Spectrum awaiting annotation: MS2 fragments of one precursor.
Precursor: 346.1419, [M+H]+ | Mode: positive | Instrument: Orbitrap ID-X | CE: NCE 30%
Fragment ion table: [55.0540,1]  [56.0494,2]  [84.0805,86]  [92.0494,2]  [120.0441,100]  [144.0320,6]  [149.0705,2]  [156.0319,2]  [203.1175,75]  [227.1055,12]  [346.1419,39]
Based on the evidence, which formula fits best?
C17H20ClN5O
Elucidated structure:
CN(c1ncc(Cl)cn1)C1CCN(C(=O)Cc2cccnc2)CC1
